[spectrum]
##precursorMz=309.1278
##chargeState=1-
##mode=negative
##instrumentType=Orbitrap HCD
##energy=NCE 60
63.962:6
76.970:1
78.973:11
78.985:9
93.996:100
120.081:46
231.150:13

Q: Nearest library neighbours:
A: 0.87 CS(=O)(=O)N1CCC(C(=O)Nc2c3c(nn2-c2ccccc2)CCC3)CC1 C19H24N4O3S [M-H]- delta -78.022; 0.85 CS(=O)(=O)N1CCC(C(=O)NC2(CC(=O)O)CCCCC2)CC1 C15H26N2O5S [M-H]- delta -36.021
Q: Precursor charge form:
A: [M-H]-
Q: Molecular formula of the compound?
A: C15H22N2O3S
Q: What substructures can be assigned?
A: amide; sulfonamide; benzene ring; piperidine
Q: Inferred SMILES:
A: Cc1cc(C)cc(NC(=O)C2CCN(S(C)(=O)=O)CC2)c1
